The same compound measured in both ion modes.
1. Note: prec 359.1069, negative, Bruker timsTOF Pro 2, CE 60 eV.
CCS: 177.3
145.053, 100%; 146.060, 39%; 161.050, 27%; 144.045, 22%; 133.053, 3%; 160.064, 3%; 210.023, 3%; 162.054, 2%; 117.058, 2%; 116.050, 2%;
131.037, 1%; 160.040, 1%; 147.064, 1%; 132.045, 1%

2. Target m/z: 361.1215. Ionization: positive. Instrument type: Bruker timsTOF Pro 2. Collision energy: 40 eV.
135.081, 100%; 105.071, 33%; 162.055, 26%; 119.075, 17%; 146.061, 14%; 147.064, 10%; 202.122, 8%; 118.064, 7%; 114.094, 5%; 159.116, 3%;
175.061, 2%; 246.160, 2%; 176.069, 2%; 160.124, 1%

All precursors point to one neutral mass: 360.1142 from 359.1069 as [M-H]-, 360.1142 from 361.1215 as [M+H]+.
{"formula": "C18H20N2O4S", "fragments": "from the [M-H]- precursor, 146.060 C9H8NO-; 145.053 C9H7NO-; 144.045 C9H6NO-", "smiles": "COc1ccc(CCNS(=O)(=O)c2ccc3c(c2)CCC(=O)N3)cc1", "name": "N-[2-(4-methoxyphenyl)ethyl]-2-oxo-1,2,3,4-tetrahydroquinoline-6-sulfonamide"}
